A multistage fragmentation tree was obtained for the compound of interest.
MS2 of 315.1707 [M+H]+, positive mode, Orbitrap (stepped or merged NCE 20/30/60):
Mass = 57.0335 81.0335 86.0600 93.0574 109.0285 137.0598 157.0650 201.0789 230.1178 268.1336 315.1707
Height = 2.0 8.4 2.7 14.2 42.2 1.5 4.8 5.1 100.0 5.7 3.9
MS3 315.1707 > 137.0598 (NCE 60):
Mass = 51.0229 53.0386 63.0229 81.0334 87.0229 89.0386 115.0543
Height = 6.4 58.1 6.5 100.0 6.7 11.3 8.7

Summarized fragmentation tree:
C18H23N2O3+ -(C10H14N2O)-> C8H9O2+
formula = C18H22N2O3
smiles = CCOc1ccc(Oc2ccc(NC(=O)C(C)CN)cc2)cc1
